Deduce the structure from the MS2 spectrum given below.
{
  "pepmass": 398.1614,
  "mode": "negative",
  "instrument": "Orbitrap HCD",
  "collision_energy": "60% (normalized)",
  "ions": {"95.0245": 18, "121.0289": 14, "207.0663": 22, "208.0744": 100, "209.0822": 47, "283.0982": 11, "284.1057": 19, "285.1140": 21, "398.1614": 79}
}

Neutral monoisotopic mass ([M-H]-): 398.1614 + 1.0073 = 399.1687 Da
There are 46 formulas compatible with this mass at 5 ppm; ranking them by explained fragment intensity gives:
C23H21N5O2 -2.1 ppm, 100%
C19H26FNO7 -1.6 ppm, 93%
C16H26F4N3O2P -3.0 ppm, 93%
C14H23FN9O2P -2.4 ppm, 91%
Looks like C23H21N5O2 is the answer: fragments fit, -2.1 ppm, RDBE 16.
The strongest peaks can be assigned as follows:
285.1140 C18H13N4-, loss of C5H7NO2
283.0982 C18H11N4-, loss of C5H9NO2
209.0822 C12H9N4-, loss of C11H11NO2
208.0744 C12H8N4-, loss of C11H12NO2
207.0663 C12H7N4-, loss of C11H13NO2
Fragmentation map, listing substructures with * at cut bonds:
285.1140 *c1cccc(Nc2c(-c3ccccc3)nc3cnccn23)c1
283.0982 *c1cccc(Nc2c(-c3ccccc3)nc3cnccn23)c1
209.0822 *Nc1c(-c2ccccc2)nc2cnccn12
208.0744 *Nc1c(-c2ccccc2)nc2cnccn12
What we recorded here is N-[3-(MORPHOLINE-4-CARBONYL)PHENYL]-2-PHENYLIMIDAZO[1,2-A]PYRAZIN-3-AMINE, with formula C23H21N5O2 and SMILES O=C(c1cccc(Nc2c(-c3ccccc3)nc3cnccn23)c1)N1CCOCC1.
